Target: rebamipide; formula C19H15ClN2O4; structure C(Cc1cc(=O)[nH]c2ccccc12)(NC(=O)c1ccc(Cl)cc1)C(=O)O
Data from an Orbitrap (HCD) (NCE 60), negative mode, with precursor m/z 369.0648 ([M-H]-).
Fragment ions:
# tall (> 30 %)
41.9981 142.0657 158.0606 170.0605
# medium (5–30 %)
154.0059 169.0526
# short (≤ 5 %)
111.0002 168.0450
